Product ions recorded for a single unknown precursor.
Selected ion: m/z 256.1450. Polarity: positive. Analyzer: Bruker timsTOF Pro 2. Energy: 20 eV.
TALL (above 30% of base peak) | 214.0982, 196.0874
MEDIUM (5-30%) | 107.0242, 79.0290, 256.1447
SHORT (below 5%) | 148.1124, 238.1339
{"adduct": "[M+H]+", "formula": "C15H17N3O", "smiles": "Cc1ccccc1N(C(=O)c1cnccn1)C(C)C"}
